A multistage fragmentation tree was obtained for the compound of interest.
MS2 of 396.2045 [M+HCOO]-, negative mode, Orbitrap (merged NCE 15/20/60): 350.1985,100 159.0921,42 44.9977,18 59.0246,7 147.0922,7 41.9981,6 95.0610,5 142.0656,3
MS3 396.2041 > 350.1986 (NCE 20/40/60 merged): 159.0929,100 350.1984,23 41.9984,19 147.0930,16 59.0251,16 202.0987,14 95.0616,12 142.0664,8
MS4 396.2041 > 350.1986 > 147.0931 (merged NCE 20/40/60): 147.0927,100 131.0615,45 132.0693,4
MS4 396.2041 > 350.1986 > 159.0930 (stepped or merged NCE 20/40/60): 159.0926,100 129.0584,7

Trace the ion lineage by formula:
C21H26N5O3- -(CH2O2)-> C20H24N5O- -(C11H13N3O)-> C9H11N2-
C21H26N5O3- -(CH2O2)-> C20H24N5O- -(C10H13N3O)-> C10H11N2-
Formula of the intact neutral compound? C20H25N5O. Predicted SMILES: Cc1n[nH]c(C)c1C1CCCN1C(=O)NCCc1c[nH]c2ccccc12.
